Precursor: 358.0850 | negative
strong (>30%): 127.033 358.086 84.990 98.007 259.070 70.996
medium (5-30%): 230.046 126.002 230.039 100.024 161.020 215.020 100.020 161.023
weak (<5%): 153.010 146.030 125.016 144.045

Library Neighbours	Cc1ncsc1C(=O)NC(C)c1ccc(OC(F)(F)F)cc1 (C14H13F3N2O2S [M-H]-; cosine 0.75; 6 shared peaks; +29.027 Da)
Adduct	[M-H]-
Candidate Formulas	C16H20F2NO2PS (+0.7 ppm), C15H16F3N3O2S (+2.1 ppm), C20H14ClN5 (-4.2 ppm), C10H14F5N7S (-8.0 ppm), C14H24ClF2NOS2 (-9.2 ppm); 110 CHNOPSFCl formulas within 10 ppm
Formula	C15H16F3N3O2S
Fragments	259.070 C11H10F3N2O2-; 215.020 C9H4F3NO2-; 161.023 C7H4F3O-; 127.033 C5H7N2S-; 126.002 C5H4NOS-; 98.007 C4H4NS-; 84.990 CF3O-
Groups	urea, benzene ring, thiazole, trifluoromethyl
Name	3-[(4-methyl-1,3-thiazol-5-yl)methyl]-1-[(1S)-1-[4-(trifluoromethoxy)phenyl]ethyl]urea
Smiles	Cc1ncsc1CNC(=O)NC(C)c1ccc(OC(F)(F)F)cc1
Instrument	Bruker timsTOF Pro 2
Collision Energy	stepped 20/40/60 eV
Ccs	183.1
